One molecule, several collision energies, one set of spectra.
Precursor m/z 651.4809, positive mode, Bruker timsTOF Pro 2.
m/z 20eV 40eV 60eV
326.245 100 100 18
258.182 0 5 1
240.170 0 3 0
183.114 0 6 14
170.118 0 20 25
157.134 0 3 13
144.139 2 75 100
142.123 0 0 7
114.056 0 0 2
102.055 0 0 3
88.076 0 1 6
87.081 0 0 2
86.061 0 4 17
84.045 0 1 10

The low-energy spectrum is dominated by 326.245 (C17H32N3O3+), the high-energy spectrum by 144.139 (C8H18NO+).
{"adduct": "[2M+H]+", "fragments": "326.245 C17H32N3O3+, 183.114 C9H15N2O2+, 170.118 C9H16NO2+, 157.134 C8H17N2O+, 144.139 C8H18NO+, 86.061 C4H8NO+", "formula": "C17H31N3O3", "smiles": "CCCN1CC(CNC(=O)N2CCCOC(C(C)C)C2)CC1=O"}
